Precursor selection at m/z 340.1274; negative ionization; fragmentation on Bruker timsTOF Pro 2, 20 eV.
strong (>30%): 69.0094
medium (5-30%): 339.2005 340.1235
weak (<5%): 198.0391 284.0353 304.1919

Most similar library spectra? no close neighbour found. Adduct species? [M-H]-. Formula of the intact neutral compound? C16H18F3N3O2. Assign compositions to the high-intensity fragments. 69.0094 C2HN2O-. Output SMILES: CCC(Cc1ccc(C(F)(F)F)cc1)C(=O)NC(C)c1ncon1. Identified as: N-[1-(1,2,4-oxadiazol-3-yl)ethyl]-2-{[4-(trifluoromethyl)phenyl]methyl}butanamide.
